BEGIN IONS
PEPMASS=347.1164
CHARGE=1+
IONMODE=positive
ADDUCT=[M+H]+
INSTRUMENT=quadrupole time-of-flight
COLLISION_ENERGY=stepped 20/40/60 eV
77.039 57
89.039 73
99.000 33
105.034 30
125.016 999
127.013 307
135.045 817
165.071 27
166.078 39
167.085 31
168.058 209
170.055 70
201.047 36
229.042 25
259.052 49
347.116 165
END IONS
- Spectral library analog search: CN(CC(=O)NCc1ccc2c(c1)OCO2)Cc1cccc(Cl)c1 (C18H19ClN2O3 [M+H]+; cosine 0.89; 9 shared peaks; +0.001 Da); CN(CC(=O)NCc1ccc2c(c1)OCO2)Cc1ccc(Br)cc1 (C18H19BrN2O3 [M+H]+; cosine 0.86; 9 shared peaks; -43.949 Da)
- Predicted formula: C18H19ClN2O3
- Report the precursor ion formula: C18H20ClN2O3+
- Informative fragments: 135.045 = methylenedioxybenzyl or methoxybenzoyl; 125.016 = chlorobenzyl; 77.039 = phenyl
- What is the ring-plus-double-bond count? 10
- Detected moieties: amide, tertiary amine, benzene ring, aryl chloride
- Give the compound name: N-[(1,3-dioxaindan-5-yl)methyl]-2-{[(4-chlorophenyl)methyl](methyl)amino}acetamide
- SMILES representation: CN(CC(=O)NCc1ccc2c(c1)OCO2)Cc1ccc(Cl)cc1
